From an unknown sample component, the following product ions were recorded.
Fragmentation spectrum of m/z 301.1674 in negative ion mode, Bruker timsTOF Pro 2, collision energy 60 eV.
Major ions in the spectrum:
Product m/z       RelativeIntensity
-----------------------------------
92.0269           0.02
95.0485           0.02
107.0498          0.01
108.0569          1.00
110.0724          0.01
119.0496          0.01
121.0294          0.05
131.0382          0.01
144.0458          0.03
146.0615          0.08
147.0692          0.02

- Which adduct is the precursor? [M-H]-
- Neutral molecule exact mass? 302.1743
- What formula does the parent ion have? C16H21N4O2-
- To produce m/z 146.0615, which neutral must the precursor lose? C7H13N3O
- What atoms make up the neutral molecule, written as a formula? C16H22N4O2
- How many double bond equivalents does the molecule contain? 8
- Which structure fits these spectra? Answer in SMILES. COc1cccc(C2CN(C(C)c3nc(C)n[nH]3)CCO2)c1
